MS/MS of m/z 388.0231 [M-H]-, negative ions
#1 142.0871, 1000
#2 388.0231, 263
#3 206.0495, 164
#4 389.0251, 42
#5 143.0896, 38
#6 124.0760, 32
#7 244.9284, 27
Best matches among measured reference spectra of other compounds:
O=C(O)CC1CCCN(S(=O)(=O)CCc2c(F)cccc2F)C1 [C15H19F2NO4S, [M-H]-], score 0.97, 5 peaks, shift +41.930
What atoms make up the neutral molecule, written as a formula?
C15H20BrNO4S
Q: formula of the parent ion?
C15H19BrNO4S-
Which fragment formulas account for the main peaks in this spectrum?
206.0495 C7H12NO4S-; 142.0871 C7H12NO2-; 124.0760 C7H10NO-
Identify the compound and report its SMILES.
O=C(O)CC1CCCN(S(=O)(=O)CCc2ccccc2Br)C1
Give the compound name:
2-{1-[2-(2-bromophenyl)ethanesulfonyl]piperidin-3-yl}acetic acid
Instrument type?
Bruker timsTOF Pro 2
CE:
stepped 20/40/60 eV
Collision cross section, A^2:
179.5
